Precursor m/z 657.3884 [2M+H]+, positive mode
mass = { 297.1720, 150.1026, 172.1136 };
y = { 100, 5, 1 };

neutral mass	328.1899
formula	C18H24N4O2
fragments	297.1720 C17H21N4O+, 150.1026 C8H12N3+
name	3-{[3-(1-methoxyethyl)phenyl]amino}-1-(1-methyl-1H-pyrazol-4-yl)piperidin-2-one
smiles	COC(C)c1cccc(NC2CCCN(c3cnn(C)c3)C2=O)c1
instrument	Bruker timsTOF Pro 2
collision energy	40 eV
ccs	247.3
